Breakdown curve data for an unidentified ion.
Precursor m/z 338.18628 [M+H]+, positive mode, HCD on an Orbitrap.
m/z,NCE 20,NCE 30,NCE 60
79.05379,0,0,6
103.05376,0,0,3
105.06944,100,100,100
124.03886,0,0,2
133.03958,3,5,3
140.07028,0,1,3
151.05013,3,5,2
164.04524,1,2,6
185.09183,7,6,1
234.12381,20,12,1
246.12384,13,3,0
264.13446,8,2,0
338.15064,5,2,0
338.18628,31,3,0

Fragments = 246.12384 C13H16N3O2+; 234.12381 C12H16N3O2+; 105.06944 C8H9+
Formula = C20H23N3O2
Smiles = Cc1ccc(Cn2c(=O)n(CCC(C)C)c(=O)c3cccnc32)cc1
